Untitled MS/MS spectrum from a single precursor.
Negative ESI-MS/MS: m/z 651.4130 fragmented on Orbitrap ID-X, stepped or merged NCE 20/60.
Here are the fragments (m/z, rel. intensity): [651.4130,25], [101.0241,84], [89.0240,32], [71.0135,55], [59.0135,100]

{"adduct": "[M-H]-", "formula": "C36H60O10", "name": "Fumihopaside A", "smiles": "CC(O)(C(=O)O)C1CCC2(C)C1CCC1(C)C2CCC2C3(C)CCC(O)C(C)(COC4OC(CO)C(O)C(O)C4O)C3CCC21C", "reported_from": "Aspergillus fumigatus"}
